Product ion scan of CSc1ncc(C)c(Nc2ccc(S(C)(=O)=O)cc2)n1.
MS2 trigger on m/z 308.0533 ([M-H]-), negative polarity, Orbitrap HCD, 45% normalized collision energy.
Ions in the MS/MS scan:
Large [above 30% of base peak] at m/z 229.0685 [C12H11N3S-].
Medium [5-30%] at m/z 308.0545 [C13H14N3O2S2-],232.0556 [C11H10N3OS-],246.0350 [C11H8N3O2S-],245.0635 [C12H11N3OS-],218.0399 [C10H8N3OS-],292.0231 [C12H10N3O2S2-].
Small [below 5%] at m/z 202.0450 [C10H8N3S-],57.9755,122.0249,234.0475,230.0399 [C11H8N3OS-].
